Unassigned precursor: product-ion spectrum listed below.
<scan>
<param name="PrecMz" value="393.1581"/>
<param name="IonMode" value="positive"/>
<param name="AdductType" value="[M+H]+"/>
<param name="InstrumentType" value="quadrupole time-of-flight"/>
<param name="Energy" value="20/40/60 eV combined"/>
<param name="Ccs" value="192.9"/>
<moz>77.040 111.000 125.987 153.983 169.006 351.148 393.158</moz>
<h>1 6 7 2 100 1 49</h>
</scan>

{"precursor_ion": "C20H26ClN2O4+", "formula": "C20H25ClN2O4", "rdbe": "9", "groups": "amide; methoxy; benzene ring; piperidine; pyrrolidine; aryl chloride", "smiles": "COc1cc(Cl)ccc1C(=O)N1CCC2(CC1)CN(C(C)=O)C1COCC12", "name": "1-[(3aR,6aS)-1'-(4-chloro-2-methoxybenzoyl)-hexahydrospiro[furo[3,4-b]pyrrole-3,4'-piperidin]-1-yl]ethan-1-one"}
